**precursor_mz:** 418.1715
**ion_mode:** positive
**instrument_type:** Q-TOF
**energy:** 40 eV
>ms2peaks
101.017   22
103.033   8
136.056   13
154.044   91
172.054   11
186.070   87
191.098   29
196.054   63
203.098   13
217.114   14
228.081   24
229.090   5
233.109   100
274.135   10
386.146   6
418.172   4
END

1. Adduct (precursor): [M+H]+
2. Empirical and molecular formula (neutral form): C20H24FN5O2S
3. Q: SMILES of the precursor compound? COCCc1nsc(N2CCOCC2c2c(C)nn(-c3ccccc3F)c2C)n1
